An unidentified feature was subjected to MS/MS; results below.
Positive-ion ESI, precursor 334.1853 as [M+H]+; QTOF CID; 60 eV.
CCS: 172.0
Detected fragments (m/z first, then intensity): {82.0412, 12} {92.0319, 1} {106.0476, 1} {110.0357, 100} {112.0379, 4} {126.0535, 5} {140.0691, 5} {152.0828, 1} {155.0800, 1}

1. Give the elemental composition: C14H22F3N5O
2. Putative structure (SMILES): CC(C)n1ccc(NC(=O)N2CCCN(CC(F)(F)F)CC2)n1
